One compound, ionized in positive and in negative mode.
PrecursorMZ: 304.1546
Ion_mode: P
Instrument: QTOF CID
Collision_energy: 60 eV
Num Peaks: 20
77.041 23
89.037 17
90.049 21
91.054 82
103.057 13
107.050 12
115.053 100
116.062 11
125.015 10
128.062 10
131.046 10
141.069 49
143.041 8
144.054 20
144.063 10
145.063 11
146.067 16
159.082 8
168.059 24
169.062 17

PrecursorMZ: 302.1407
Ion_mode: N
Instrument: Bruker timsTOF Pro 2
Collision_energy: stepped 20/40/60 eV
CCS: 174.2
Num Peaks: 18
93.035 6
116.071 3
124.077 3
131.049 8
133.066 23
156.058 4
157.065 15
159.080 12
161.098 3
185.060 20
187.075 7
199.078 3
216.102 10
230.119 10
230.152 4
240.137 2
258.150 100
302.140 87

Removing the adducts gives 303.1473 from 304.1546 as [M+H]+; 303.1480 from 302.1407 as [M-H]-.
Write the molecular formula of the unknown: C17H21NO4. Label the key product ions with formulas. from the [M+H]+ precursor, 144.054 C10H8O+; 141.069 C11H9+; 115.053 C9H7+; 91.054 C7H7+; 89.037 C7H5+. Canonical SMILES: O=C(O)CN(C(=O)C1CC12CCOc1ccccc12)C(C)C.
